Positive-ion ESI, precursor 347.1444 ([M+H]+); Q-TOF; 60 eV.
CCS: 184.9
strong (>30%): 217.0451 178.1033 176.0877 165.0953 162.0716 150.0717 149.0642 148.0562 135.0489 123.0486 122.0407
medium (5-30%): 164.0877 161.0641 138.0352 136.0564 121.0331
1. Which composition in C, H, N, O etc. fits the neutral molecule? C15H23FN2O4S
2. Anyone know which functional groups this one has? methoxy, aniline nitrogen, sulfonamide, benzene ring, morpholine, aryl fluoride
3. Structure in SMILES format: N1(c2ccc(S(=O)(=O)NC)cc2F)CC(COC)OC(C)(C)C1
